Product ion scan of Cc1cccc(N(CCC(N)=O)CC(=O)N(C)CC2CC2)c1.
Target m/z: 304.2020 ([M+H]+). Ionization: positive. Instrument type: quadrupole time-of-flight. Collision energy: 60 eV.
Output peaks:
• 72.045(4) C3H6NO+
• 91.055(30) C7H7+
• 93.070(8) C7H9+
• 118.065(10) C8H8N+
• 119.073(8) C8H9N+
• 120.081(100) C8H10N+
• 132.081(5) C9H10N+
• 134.097(14) C9H12N+
